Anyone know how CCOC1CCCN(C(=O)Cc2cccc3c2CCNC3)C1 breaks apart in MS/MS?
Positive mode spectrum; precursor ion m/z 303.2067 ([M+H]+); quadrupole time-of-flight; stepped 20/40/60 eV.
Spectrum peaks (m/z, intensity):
strong (>30%): 303.2073 84.0816
medium (5-30%): 117.0706 129.0705 286.1811 130.1232 128.0628 115.0549
